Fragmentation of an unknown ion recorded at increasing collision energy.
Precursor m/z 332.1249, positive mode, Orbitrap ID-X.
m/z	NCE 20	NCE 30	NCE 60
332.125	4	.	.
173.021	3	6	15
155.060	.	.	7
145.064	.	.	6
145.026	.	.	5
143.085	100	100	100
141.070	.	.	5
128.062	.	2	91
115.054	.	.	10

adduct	[M+H-H2O]+
formula	C19H18F3NO2
smiles	O=C(NCC1(O)CCc2ccccc2C1)c1ccccc1C(F)(F)F
